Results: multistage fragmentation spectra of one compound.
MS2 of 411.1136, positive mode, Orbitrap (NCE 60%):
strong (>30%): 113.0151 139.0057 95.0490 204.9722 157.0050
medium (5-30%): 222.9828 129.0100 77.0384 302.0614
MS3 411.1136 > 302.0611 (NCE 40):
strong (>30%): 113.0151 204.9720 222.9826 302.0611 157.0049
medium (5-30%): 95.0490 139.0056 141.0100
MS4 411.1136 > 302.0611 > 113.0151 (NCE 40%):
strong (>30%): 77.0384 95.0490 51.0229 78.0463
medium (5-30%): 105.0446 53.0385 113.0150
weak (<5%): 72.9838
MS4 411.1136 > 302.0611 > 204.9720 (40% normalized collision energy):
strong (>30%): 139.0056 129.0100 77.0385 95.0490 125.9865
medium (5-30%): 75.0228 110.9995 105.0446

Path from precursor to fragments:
C19H24ClN2O4S+ -(C6H7NO)-> C13H17ClNO3S+ -(C7H11NO3S)-> C6H6Cl+
C19H24ClN2O4S+ -(C6H7NO)-> C13H17ClNO3S+ -(C6H11N)-> C7H6ClO3S+
- Ionization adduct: [M+H]+
- Determine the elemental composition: C19H23ClN2O4S
- Deduced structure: COc1ccc(Cl)cc1S(=O)(=O)N1CCC(COc2ccncc2C)CC1
